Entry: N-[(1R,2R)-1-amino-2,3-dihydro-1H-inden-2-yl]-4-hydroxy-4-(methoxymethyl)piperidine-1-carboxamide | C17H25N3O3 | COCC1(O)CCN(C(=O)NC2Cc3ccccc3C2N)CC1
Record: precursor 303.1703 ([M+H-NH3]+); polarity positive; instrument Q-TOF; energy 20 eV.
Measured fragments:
79.0543;26 | 96.0813;437 | 128.1070;153 | 132.0813;44 | 140.0713;90 | 146.1170;27 | 172.0971;236 | 303.1707;999
